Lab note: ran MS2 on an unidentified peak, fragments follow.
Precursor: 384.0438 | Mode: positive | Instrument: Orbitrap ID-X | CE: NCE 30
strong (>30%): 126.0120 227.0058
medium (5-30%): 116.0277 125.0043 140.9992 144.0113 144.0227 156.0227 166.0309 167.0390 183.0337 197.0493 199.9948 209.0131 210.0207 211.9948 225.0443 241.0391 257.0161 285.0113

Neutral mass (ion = [M+H]+): 384.0438 - 1.0073 = 383.0365 Da.
Accurate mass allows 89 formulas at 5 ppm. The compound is C13H13N5O5S2 (+1.9 ppm, 10 rings plus double bonds).
Peak-by-peak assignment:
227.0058 C7H7N4OS2+, loss of C6H7NO4
225.0443 C8H9N4O2S+, loss of C5H5NO3S
197.0493 C7H9N4OS+, loss of C6H5NO4S
156.0227 C5H6N3OS+, loss of C8H8N2O4S
144.0227 C4H6N3OS+, loss of C9H8N2O4S
126.0120 C4H4N3S+, loss of C9H10N2O5S
125.0043 C4H3N3S+, loss of C9H11N2O5S
Hit: ceftizoxime, C13H13N5O5S2, CON=C(C(=O)NC1C(=O)N2C(C(=O)O)=CCSC12)c1csc(N)n1
